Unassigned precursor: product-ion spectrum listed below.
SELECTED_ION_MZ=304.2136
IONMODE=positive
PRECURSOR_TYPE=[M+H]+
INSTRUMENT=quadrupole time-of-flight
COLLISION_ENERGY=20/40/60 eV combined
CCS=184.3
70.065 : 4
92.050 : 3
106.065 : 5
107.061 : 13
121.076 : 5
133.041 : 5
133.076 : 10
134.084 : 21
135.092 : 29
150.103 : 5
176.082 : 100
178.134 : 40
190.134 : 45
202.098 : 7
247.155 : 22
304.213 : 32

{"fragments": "247.155 C13H19N4O+; 190.134 C11H16N3+; 178.134 C10H16N3+; 176.082 C9H10N3O+; 135.092 C8H11N2+", "formula": "C16H25N5O", "rdbe": "7", "groups": "tertiary amine; aniline nitrogen; urea; pyridine; piperazine", "name": "3-(cyclopropylmethyl)-1-{[6-(4-methylpiperazin-1-yl)pyridin-3-yl]methyl}urea", "smiles": "CN1CCN(c2ccc(CNC(=O)NCC3CC3)cn2)CC1"}
